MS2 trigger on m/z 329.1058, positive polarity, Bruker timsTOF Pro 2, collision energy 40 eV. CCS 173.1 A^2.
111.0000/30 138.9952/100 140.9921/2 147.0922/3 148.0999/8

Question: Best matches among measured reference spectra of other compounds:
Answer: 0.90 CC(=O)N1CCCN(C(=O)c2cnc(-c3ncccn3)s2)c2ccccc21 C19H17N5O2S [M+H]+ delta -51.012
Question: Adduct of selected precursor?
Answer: [M+H]+
Question: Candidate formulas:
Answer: C10H19Cl2FN6O (+1.2 ppm), C18H17ClN2O2 (+2.0 ppm), C13H18Cl2N6 (+4.6 ppm), C11H20O11 (-6.2 ppm), C12H24O6S2 (-8.9 ppm); 69 CHNOPSFCl formulas within 10 ppm
Question: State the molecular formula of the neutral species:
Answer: C18H17ClN2O2
Question: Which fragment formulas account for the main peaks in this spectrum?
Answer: 148.0999 C9H12N2+, 138.9952 C7H4ClO+, 111.0000 C6H4Cl+
Question: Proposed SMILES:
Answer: c1c(Cl)cccc1C(=O)N1CCCN(C(C)=O)c2ccccc21
